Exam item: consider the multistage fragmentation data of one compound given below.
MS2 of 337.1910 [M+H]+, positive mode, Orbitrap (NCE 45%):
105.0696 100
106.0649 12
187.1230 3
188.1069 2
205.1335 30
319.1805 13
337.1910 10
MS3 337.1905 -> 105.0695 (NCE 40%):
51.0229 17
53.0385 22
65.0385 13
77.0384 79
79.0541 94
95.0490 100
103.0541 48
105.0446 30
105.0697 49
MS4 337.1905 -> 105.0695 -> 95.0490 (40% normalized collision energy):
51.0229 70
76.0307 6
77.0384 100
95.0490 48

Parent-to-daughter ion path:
C21H25N2O2+ -(C13H16N2O2)-> C8H9+
FORMULA	C21H24N2O2
NAME	N-[4-methyl-3-(2-oxopiperidin-1-yl)phenyl]-2-(3-methylphenyl)acetamide
SMILES	Cc1cccc(CC(=O)Nc2ccc(C)c(N3CCCCC3=O)c2)c1
